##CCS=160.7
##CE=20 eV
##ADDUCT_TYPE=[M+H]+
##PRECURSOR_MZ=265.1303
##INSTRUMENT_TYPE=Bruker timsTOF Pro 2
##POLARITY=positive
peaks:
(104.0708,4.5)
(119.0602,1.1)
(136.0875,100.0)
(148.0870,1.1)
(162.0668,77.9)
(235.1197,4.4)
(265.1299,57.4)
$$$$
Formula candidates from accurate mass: C12H16N4O3 (+3.0 ppm), C11H21ClN2O3 (-4.0 ppm), C7H17ClN8O (+6.2 ppm), C12H19ClF2N2 (+9.6 ppm), C9H20N4O3S (-9.8 ppm); 13 CHNOPSFCl formulas within 10 ppm. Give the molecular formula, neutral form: C12H16N4O3. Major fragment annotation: 235.1197 C11H15N4O2+; 162.0668 C8H8N3O+; 136.0875 C7H10N3+; 104.0708 C4H10NO2+. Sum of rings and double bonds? 7. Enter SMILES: O=C(NCC1COCO1)Nc1ccc(C2CC2)nn1. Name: 1-(6-cyclopropylpyridazin-3-yl)-3-[(1,3-dioxolan-4-yl)methyl]urea.
